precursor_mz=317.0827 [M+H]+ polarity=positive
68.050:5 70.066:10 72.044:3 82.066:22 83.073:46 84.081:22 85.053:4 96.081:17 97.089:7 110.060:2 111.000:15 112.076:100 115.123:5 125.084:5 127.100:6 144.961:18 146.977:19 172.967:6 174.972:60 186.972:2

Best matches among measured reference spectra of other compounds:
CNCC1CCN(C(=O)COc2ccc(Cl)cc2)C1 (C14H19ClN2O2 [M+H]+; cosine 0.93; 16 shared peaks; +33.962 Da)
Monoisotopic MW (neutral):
316.0745
Molecular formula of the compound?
C14H18Cl2N2O2
Fingerprint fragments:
70.066 = pyrrolinium (proline/pyrrolidine immonium)
State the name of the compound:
2-(3,4-dichlorophenoxy)-1-{3-[(methylamino)methyl]pyrrolidin-1-yl}ethan-1-one
Q: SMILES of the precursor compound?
Clc1cc(OCC(=O)N2CCC(CNC)C2)ccc1Cl
Which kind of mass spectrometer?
Bruker timsTOF Pro 2
CE:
40 eV
Collision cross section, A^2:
162.3
